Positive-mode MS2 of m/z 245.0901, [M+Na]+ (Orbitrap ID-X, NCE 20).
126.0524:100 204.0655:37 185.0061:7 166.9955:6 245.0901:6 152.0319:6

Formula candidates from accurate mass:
C11H14N2O3 (+2.0 ppm), C9H16F2N2S (+2.9 ppm), C8H15FN2O4 (-3.2 ppm)
Which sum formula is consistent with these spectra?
C11H14N2O3
Which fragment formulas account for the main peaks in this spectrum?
204.0655 C11H10NO3+; 152.0319 C5H7NNaO3+; 126.0524 C4H9NNaO2+
Predicted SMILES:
CC(C)(NC(=O)Nc1ccccc1)C(=O)O
